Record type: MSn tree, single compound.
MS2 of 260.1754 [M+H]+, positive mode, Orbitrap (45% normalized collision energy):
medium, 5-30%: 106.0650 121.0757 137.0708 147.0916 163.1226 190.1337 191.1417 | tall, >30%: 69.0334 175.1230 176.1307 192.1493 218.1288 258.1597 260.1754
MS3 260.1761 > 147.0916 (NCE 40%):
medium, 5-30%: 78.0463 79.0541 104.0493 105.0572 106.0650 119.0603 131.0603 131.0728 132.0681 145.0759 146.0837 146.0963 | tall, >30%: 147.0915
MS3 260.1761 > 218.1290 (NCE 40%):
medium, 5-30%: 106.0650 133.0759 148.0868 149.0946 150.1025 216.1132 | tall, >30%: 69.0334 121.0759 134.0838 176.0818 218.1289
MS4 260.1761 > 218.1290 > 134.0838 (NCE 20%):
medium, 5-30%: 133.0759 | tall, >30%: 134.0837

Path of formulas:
C15H22N3O+ -(C6H11NO)-> C9H11N2+
C15H22N3O+ -(C3H6)-> C12H16N3O+ -(C4H6NO)-> C8H10N2+
1. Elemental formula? C15H21N3O
2. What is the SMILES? Cc1cc(CNC(=O)C2CC2)cc(N2CCCC2)n1
